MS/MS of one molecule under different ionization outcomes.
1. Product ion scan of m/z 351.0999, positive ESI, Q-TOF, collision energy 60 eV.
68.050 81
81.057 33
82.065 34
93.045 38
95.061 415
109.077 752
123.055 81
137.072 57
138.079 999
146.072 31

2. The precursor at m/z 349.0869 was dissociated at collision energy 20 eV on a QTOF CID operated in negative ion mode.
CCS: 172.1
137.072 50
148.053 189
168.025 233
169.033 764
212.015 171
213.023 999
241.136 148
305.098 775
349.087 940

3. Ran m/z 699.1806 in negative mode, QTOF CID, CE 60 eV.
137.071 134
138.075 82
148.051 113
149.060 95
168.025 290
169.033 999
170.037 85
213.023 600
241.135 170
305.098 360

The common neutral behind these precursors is 350.0926 from 351.0999 as [M+H]+; 350.0942 from 349.0869 as [M-H]-; 350.0939 from 699.1806 as [2M-H]-.
FORMULA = C16H18N2O5S
FRAGMENTS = from the [2M-H]- precursor, 213.023 C9H9O4S-, 169.033 C8H9O2S-, 149.060 C9H9O2-, 137.071 C7H9N2O-
SMILES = Cc1cc(S(=O)(=O)Nc2c(C)ccn(C)c2=O)cc(C(=O)O)c1C
